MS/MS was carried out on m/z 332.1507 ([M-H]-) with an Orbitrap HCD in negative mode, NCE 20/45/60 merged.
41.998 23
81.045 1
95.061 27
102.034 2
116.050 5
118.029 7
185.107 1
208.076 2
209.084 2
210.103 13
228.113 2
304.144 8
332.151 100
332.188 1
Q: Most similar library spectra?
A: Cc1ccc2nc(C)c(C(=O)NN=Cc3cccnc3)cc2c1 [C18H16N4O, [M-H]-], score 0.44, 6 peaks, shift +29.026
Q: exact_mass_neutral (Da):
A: 333.1590
Q: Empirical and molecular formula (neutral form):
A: C19H19N5O
Q: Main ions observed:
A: 210.103 C13H12N3-, 118.029 C7H4NO-, 116.050 C8H6N-, 95.061 C5H7N2-, 41.998 CNO-
Q: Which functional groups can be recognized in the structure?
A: amide; benzene ring; pyridine; pyrazole
Q: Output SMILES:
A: Cc1cc(C)n(Cc2cccc(C(=O)NN=Cc3cccnc3)c2)n1
